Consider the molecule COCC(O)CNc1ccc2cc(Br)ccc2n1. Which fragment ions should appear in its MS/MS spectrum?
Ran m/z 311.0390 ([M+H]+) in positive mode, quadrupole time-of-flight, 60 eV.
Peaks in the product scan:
205.9607:94 181.0770:32 127.0422:100
Collision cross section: 160.5
